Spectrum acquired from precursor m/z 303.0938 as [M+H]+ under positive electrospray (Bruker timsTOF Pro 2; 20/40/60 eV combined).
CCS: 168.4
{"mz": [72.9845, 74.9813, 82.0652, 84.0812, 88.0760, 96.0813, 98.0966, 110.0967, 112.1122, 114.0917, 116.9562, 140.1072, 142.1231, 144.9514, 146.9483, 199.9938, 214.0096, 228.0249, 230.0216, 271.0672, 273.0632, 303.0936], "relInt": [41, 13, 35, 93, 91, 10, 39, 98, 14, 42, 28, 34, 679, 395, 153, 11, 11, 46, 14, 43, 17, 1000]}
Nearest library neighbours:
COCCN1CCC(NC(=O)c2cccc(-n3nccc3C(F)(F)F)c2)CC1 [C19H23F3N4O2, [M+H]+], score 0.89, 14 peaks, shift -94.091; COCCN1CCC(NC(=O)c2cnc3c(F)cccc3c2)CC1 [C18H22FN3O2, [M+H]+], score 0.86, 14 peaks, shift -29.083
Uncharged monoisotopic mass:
302.0856
Possible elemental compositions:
C9H20FN2O4PS (-0.1 ppm), C13H19ClN2O2S (+3.1 ppm), C15H17ClF2O2 (-6.6 ppm), C8H17ClF2N6S (-8.9 ppm), C11H18F3O4P (-9.8 ppm); 56 CHNOPSFCl formulas within 10 ppm
Q: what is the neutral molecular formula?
C13H19ClN2O2S
Interpreted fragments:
144.9514 C5H2ClOS+, 142.1231 C8H16NO+, 110.0967 C7H12N+, 88.0760 C4H10NO+, 84.0812 C5H10N+
Annotation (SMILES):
O(C)CCN1CCC(NC(=O)c2ccc(Cl)s2)CC1
